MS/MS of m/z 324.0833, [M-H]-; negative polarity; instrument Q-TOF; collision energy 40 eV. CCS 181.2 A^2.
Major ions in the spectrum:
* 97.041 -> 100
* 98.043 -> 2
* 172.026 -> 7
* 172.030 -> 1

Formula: C14H19N3O2S2
What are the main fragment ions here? 172.026 C7H10NS2-, 97.041 C4H5N2O-
Q: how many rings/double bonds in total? 7
Proposed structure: Cc1cc(NC(=O)C(C)SCc2csc(C(C)C)n2)on1
